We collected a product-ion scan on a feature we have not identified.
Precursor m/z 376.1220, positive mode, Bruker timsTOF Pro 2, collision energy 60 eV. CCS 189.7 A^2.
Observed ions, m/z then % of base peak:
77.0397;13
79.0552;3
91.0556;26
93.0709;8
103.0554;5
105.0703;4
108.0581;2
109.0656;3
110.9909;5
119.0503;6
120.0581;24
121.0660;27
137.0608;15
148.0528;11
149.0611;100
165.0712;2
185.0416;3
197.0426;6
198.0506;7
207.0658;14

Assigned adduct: [M+H]+. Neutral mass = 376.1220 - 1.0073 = 375.1147 Da.
103 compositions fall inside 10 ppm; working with C19H21NO5S (+1.8 ppm; RDBE 10).
Product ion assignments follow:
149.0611 C9H9O2+, loss of C10H13NO3S
137.0608 C8H9O2+, loss of C11H13NO3S
121.0660 C8H9O+, loss of C11H13NO4S
120.0581 C8H8O+, loss of C11H14NO4S
91.0556 C7H7+, loss of C12H15NO5S
Hence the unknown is Cc1cc(C(=O)N2CCOC(c3ccsc3)C2)cc(C)c1OCC(=O)O, corresponding to C19H21NO5S.
